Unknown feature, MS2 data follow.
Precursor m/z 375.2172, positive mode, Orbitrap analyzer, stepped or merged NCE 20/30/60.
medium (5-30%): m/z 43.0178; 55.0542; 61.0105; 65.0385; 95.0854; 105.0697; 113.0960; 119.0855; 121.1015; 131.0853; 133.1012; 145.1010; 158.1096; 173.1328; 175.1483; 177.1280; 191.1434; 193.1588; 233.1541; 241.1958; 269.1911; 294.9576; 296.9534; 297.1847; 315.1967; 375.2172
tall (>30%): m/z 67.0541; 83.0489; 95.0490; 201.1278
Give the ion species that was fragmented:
[M+H-2H2O]+
Which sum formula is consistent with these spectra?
C22H34O7
Annotated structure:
C=CC1(C)CC(=O)C2(O)C(C)(O1)C(OC(C)=O)C(O)C1C(C)(C)CCC(O)C12C
Name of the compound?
forskolin
